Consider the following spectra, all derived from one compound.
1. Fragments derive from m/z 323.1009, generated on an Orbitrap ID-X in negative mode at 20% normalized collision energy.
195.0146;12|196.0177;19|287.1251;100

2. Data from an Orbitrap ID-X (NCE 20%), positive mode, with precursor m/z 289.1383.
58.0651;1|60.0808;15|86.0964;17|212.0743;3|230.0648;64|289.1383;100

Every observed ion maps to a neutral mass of 288.1315 from 323.1009 as [M+Cl]-; 288.1310 from 289.1383 as [M+H]+.
Which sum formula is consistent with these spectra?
C11H15F3N6
What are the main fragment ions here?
from the [M+H]+ precursor, 230.0648 C8H7F3N5+, 86.0964 C5H12N+, 60.0808 C3H10N+
Inferred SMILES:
CCN(C)CCNc1ccc2nnc(C(F)(F)F)n2n1
